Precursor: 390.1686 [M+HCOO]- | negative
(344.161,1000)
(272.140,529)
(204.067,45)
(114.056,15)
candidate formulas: C15H30ClF2NOS (-0.2 ppm), C16H28NO5P (-0.3 ppm), C10H25ClFN7O3 (+3.6 ppm), C18H23N3O4 (+4.5 ppm), C13H24ClN7O2 (+6.9 ppm); 47 CHNOPSFCl formulas within 10 ppm
formula: C18H23N3O4
fragments: 344.161 C18H22N3O4-, 272.140 C15H18N3O2-
neutral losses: CH2O2 (formic acid from the adduct) to 344.161
smiles: C1(NC(=O)c2ccc(C(=O)N3CCN(C(=O)C(C)O)CC3)cc2)CC1
instrument: Bruker timsTOF Pro 2
collision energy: 20 eV
ccs: 194.7
